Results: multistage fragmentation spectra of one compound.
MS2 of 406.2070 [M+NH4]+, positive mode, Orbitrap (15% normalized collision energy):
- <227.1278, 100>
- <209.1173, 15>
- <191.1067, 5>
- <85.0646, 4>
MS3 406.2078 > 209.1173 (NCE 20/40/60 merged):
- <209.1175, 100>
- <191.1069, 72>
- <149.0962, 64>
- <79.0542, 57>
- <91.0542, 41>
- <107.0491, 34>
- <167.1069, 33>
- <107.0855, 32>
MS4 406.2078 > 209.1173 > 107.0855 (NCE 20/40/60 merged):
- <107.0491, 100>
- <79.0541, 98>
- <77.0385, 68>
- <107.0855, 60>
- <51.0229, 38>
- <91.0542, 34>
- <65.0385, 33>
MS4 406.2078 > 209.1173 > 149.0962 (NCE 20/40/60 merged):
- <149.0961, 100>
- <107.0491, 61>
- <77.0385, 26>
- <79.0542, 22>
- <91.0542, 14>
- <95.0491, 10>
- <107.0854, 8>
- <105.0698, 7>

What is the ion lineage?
C18H32NO9+ -(C6H15NO6)-> C12H17O3+ -(C4H6O3)-> C8H11+
C18H32NO9+ -(C6H15NO6)-> C12H17O3+ -(C2H4O2)-> C10H13O+
Neutral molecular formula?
C18H28O9
What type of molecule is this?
Fatty acyl glycosides
Canonical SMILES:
O=C(O)CC1CCC(=O)C1CC=CCCOC1OC(CO)C(O)C(O)C1O
Producer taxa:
Solanum tuberosum, Origanum vulgare, Origanum dictamnus, Breynia vitis-idaea and 2 more
